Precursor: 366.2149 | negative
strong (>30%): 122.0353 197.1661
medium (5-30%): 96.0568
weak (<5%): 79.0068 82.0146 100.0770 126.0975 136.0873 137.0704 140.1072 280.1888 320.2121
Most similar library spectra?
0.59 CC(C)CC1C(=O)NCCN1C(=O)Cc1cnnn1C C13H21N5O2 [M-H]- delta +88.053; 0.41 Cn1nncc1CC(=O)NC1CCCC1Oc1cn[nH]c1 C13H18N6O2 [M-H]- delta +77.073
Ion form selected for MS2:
[M+HCOO]-
Formula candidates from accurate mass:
C16H27N5O2 (+0.7 ppm), C13H28FN5O3 (-2.9 ppm), C14H26F3N5 (+8.3 ppm); 10 CHNOPSFCl formulas within 10 ppm
Formula:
C16H27N5O2
Assign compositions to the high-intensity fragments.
197.1661 C11H21N2O-; 122.0353 C5H4N3O-; 96.0568 C4H6N3-
Substructures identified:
amide; piperazine
Proposed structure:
CC1CN(C(=O)C(C)(C)C)CC(C)N1C(=O)Cc1cnnn1C
Record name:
1-{3,5-dimethyl-4-[2-(1-methyl-1H-1,2,3-triazol-5-yl)acetyl]piperazin-1-yl}-2,2-dimethylpropan-1-one
MS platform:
Bruker timsTOF Pro 2
CE:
40 eV
Collision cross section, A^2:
188.0
